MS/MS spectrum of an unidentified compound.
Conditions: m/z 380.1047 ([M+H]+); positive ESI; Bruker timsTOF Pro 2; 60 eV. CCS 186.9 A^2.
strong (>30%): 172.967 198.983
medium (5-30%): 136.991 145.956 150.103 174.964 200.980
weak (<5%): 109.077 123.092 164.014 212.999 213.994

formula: C17H19Cl2N5O
groups: tertiary amine; pyridine; morpholine; imidazole; pyrazole; aryl chloride
smiles: Cc1n[nH]c(C)c1C1COCCN1Cc1cn2cc(Cl)cc(Cl)c2n1
